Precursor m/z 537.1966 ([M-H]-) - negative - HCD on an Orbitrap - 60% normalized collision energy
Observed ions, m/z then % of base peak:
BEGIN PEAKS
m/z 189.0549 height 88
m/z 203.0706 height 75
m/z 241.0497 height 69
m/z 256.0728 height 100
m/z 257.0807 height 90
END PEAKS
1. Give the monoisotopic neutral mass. 538.2050
2. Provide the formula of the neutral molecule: C26H34O12
3. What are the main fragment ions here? 257.0807 C15H13O4-; 256.0728 C15H12O4-; 203.0706 C12H11O3-; 189.0549 C11H9O3-
4. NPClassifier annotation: Shikimates and Phenylpropanoids / Lignans
5. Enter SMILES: COc1cc2c(cc1O)C(c1ccc(OC3OC(CO)C(O)C(O)C3O)c(OC)c1)C(CO)C(O)(CO)C2
6. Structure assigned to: (+)-Cycloolivil glucoside
7. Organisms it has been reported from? Stereospermum cylindricum
